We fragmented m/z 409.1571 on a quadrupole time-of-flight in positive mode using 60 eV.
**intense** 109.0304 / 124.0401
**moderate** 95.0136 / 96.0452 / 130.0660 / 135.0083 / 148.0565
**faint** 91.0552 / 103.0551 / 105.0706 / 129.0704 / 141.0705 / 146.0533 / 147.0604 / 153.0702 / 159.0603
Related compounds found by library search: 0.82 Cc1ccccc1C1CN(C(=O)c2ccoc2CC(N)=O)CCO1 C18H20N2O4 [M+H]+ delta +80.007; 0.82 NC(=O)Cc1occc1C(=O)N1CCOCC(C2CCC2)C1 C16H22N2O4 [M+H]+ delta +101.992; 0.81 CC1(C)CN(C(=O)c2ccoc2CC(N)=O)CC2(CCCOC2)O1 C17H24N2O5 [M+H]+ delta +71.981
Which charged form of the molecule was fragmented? [M+H]+
If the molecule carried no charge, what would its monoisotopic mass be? 408.1485
Candidate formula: C23H21FN2O4
Identify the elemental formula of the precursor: C23H22FN2O4+
Inferred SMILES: NC(=O)Cc1occc1C(=O)N1CC(c2ccccc2)OC(c2ccc(F)cc2)C1
